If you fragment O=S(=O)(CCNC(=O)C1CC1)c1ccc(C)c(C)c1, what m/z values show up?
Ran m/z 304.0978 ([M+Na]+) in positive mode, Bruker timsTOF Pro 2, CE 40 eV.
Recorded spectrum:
m/e                     relative abundance [%]
===============================================
68.0490                 47.7
73.0632                 4.9
82.0672                 2.5
86.0594                 100.0
112.0747                6.0
116.0487                4.2
124.0579                3.9
145.1005                4.4
193.1207                4.5
210.1292                4.9
304.0929                4.6
CCS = 173.6
